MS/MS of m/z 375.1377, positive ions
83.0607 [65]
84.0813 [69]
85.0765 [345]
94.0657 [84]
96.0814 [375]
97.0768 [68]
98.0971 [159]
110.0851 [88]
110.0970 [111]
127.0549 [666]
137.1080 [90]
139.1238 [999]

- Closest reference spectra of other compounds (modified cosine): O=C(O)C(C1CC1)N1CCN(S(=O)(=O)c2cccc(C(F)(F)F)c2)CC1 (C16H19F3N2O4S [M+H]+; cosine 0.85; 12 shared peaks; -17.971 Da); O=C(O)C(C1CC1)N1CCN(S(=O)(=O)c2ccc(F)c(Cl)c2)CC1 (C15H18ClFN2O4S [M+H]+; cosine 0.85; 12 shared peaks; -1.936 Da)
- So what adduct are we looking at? [M+H]+
- Monoisotopic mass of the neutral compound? 374.1300
- Formulas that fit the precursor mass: C19H22N2O4S (+1.1 ppm), C16H20F6O3 (-3.3 ppm), C20H15FN6O (+3.4 ppm); 115 CHNOPSFCl formulas within 10 ppm
- Best-fit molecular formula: C19H22N2O4S
- Fragment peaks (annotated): 139.1238 C8H15N2+; 127.0549 C10H7+; 96.0814 C6H10N+
- What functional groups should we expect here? carboxylic acid, tertiary amine, sulfonamide, benzene ring, piperazine
- Give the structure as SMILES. O=C(O)C(C1CC1)N1CCN(S(=O)(=O)c2ccc3ccccc3c2)CC1
- Instrument: Bruker timsTOF Pro 2
- Collision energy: 60 eV
- Collision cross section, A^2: 189.8
